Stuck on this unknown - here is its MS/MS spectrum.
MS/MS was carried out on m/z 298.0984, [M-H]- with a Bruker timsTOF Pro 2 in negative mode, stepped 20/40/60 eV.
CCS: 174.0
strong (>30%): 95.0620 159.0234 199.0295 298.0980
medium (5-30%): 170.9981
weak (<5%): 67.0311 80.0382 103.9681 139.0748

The [M-H]- assignment implies a neutral mass of 298.0984 + 1.0073 = 299.1057 Da.
Mass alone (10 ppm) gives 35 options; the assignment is C11H17N5O3S, error +1.6 ppm, RDBE 6.
Given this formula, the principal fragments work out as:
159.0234 C5H7N2O2S-, loss of C6H9N3O
95.0620 C5H7N2-, loss of C6H9N3O3S
The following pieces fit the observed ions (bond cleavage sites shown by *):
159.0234 *S(=O)(=O)c1cnn(CC)c1
95.0620 *c1cnn(CC)c1
Confirmed: CCn1cc(S(=O)(=O)Nc2noc(C(C)(C)C)n2)cn1 (C11H17N5O3S).
